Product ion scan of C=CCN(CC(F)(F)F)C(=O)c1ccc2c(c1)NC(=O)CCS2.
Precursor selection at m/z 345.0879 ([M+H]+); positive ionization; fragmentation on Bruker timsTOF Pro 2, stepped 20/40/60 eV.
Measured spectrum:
345.0884 (I=100) = C15H16F3N2O2S+; 206.0274 (I=76) = C10H8NO2S+; 291.0780 (I=17) = C12H14F3N2OS+; 152.0175 (I=9); 178.0326 (I=9) = C9H8NOS+; 122.0061 (I=9) = C6H4NS+; 136.0216 (I=8) = C7H6NS+; 150.0330 (I=7); 151.0215 (I=7) = C8H7OS+; 124.0213 (I=6) = C6H6NS+; 146.0541 (I=5); 208.0248 (I=5); 161.0763 (I=5); 117.0577 (I=4) = C8H7N+; 261.0309 (I=4) = C10H8F3N2OS+; 192.0485 (I=4); 166.0477 (I=4) = C6H7F3NO+; 131.0727 (I=4) = C9H9N+
CCS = 177.0
